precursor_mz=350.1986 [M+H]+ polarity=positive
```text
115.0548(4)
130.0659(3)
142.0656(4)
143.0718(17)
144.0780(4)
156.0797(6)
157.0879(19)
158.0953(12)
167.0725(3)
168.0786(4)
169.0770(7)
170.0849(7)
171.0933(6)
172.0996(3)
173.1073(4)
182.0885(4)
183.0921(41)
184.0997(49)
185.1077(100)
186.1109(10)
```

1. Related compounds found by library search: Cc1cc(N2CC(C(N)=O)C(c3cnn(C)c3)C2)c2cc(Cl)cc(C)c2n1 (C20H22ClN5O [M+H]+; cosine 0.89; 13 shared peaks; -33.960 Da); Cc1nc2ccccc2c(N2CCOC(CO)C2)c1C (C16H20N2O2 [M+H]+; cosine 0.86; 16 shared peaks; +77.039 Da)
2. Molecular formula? C20H23N5O
3. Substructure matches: amide; benzene ring; pyridine; pyrrolidine; pyrazole
4. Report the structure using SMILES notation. Cc1nc2ccccc2c(N2CC(C(N)=O)C(c3cnn(C)c3)C2)c1C
5. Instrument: Bruker timsTOF Pro 2
6. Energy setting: 60 eV
